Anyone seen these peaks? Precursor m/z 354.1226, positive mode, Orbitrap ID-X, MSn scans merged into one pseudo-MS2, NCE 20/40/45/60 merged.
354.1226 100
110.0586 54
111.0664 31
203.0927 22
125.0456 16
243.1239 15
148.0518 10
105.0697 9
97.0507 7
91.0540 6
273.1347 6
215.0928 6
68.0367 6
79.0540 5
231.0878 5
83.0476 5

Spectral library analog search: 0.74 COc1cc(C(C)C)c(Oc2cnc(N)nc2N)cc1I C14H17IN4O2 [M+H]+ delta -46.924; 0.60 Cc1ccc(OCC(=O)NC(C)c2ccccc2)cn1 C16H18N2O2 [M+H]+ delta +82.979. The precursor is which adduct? [M+H]+. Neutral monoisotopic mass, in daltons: 353.1158. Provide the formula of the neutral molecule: C14H19N5O4S. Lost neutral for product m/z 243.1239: CH5NO3S. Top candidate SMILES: COc1cc(C(C)C)c(Oc2cnc(N)nc2N)cc1S(N)(=O)=O. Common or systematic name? Gefapixant.
